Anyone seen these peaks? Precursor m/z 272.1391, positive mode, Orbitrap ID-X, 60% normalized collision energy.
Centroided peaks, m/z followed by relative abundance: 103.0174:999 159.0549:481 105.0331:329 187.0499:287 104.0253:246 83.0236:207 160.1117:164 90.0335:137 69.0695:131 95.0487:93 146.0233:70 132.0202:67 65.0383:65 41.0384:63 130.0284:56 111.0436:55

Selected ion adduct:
[M+H]+
What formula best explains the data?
C15H17N3O2
Key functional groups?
amide, benzene ring, piperidine
2D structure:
Cc1noc(-c2ccc(C(=O)N3CCCCC3)cc2)n1
